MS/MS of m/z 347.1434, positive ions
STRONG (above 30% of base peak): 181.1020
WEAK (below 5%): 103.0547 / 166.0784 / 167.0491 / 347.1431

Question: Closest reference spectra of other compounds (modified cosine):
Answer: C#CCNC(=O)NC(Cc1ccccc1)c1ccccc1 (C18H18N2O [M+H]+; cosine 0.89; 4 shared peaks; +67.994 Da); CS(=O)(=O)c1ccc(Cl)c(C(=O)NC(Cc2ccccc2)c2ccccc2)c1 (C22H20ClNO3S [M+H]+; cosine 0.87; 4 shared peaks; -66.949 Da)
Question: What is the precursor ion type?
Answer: [M+H]+
Question: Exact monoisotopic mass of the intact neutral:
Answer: 346.1351
Question: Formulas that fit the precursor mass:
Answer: C9H23ClN6O6 (-1.8 ppm), C18H22N2O3S (+2.9 ppm), C21H18F4 (+4.8 ppm), C18H22F4S (-4.9 ppm), C12H27ClN2O5S (+9.3 ppm); 79 CHNOPSFCl formulas within 10 ppm
Question: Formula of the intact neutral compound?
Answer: C18H22N2O3S
Question: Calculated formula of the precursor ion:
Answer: C18H23N2O3S+
Question: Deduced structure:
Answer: O=S(=O)(NCC(c1ccccc1)c1ccccc1)N1CCOCC1
Question: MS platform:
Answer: Bruker timsTOF Pro 2
Question: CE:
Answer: 20 eV
Question: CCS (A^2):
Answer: 174.8
